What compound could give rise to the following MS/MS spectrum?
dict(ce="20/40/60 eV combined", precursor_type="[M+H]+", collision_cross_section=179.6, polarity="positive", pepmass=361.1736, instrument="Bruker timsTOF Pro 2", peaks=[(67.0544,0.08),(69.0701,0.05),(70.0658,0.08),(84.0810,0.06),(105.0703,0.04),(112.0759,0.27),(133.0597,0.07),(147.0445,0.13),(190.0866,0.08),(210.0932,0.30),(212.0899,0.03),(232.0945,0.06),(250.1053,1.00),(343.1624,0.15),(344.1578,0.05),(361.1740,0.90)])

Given [M+H]+, one obtains M = 361.1736 - 1.0073 = 360.1663 Da.
Accurate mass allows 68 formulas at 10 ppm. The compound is C17H23F3N2O3 (+0.7 ppm, 6 rings plus double bonds).
Going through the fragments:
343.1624 C17H22F3N2O2+, loss of water (H2O)
250.1053 C11H15F3NO2+, loss of C6H9NO
190.0866 C11H12NO2+, loss of C6H12F3NO
147.0445 C9H7O2+, loss of C8H17F3N2O
112.0759 C6H10NO+, loss of C11H14F3NO2
Cleavage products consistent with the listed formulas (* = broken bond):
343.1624 *C(COc1ccccc1C(F)(F)F)CN(C)C(=O)C1CCC(N)C1
250.1053 *N(C)CC(O)COc1ccccc1C(F)(F)F
147.0445 *CC(O)COc1ccccc1*
112.0759 *C(=O)C1CCC(N)C1
Formula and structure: C17H23F3N2O3; CN(CC(O)COc1ccccc1C(F)(F)F)C(=O)C1CCC(N)C1
